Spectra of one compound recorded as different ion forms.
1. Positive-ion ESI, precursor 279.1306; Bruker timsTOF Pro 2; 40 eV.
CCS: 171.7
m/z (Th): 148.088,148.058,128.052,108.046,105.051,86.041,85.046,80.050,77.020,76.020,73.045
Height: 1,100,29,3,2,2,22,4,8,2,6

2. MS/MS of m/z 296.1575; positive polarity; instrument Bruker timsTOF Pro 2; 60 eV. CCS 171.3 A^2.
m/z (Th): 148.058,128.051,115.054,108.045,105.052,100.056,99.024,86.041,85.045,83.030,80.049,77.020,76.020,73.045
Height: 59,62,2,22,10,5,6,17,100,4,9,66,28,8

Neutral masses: 295.1499 from 279.1306 as [M+H-NH3]+; 295.1502 from 296.1575 as [M+H]+.
Question: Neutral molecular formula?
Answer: C15H19F2N3O
Question: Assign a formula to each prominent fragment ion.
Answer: from the [M+H]+ precursor, 148.058 C6H8F2NO+; 128.051 C6H7FNO+; 108.045 C6H6NO+; 85.045 C5H6F+; 77.020 C3H3F2+
Question: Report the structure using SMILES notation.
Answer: NC1c2ccccc2CC1NC(=O)N1CCC(F)(F)CC1
